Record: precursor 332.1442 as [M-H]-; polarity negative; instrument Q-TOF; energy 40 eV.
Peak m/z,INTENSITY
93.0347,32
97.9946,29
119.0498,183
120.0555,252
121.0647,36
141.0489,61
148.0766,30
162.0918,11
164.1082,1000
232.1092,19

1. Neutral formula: C17H23N3O2S
2. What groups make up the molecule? phenol, urea, benzene ring, thiazole
3. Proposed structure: c1ccc(C(C)N(CC)C(=O)Nc2ncc(C(C)C)s2)cc1O
